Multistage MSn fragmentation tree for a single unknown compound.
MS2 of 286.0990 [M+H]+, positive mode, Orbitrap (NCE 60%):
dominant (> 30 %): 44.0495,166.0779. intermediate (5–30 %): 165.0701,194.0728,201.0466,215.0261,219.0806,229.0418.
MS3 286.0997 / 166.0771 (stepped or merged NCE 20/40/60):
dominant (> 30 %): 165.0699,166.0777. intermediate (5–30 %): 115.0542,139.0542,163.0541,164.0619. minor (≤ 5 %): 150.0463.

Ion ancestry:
C17H17ClNO+, minus C4H7ClNO gives C13H10+
Best-fit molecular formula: C17H16ClNO. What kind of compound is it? Dibenzoxepines. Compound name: Asenapine. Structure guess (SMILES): CN1CC2c3ccccc3Oc3ccc(Cl)cc3C2C1.
